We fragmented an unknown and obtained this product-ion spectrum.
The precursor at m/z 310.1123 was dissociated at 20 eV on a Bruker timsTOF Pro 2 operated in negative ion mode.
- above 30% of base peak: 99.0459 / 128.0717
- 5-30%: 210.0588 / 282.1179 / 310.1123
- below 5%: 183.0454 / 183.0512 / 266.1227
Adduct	[M-H]-
Formula	C15H21NO4S
Name	1-[(4-ethylphenyl)methanesulfonyl]-3,3-dimethylazetidine-2-carboxylic acid
Smiles	OC(=O)C1N(S(=O)(=O)Cc2ccc(CC)cc2)CC1(C)C
